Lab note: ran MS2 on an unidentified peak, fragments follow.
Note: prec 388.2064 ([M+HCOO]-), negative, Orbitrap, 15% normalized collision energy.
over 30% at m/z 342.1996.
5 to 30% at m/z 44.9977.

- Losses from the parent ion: CH2O2 (formic acid from the adduct) to 342.1996
- Formula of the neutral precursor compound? C17H27F2N3O2
- Resolved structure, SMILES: CC(C)Cn1ncc(C(=O)NCC2(O)CCCCCC2)c1C(F)F
